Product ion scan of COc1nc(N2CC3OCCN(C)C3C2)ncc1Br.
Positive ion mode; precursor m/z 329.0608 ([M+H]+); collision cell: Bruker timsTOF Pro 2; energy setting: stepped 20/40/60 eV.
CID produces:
80.0375 (4), 82.0658 (3), 92.0371 (3), 107.0608 (19), 117.9291 (2), 126.0918 (6), 186.9506 (22), 215.9772 (19), 227.9774 (8), 229.9929 (4), 238.9695 (3), 241.9925 (5), 253.9929 (31), 256.0085 (2), 329.0615 (100)
CCS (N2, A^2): 165.5
